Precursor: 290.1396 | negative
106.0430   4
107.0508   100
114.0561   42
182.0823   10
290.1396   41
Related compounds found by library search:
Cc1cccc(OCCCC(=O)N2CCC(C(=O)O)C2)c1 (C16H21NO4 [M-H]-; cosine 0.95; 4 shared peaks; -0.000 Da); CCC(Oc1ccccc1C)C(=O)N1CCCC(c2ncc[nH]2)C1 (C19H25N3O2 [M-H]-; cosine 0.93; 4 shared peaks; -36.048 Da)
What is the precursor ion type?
[M-H]-
Formula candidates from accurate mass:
C16H21NO4 (-0.6 ppm), C13H22FNO5 (-4.5 ppm), C9H18FN7O3 (+4.7 ppm), C17H17N5 (-5.2 ppm), C14H26FNS2 (-7.5 ppm); 16 CHNOPSFCl formulas within 10 ppm
Which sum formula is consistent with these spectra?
C16H21NO4
Identify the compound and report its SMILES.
Cc1ccccc1OCCCC(=O)N1CCC(C(=O)O)C1
Instrument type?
Bruker timsTOF Pro 2
CE:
stepped 20/40/60 eV
Collision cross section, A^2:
174.9
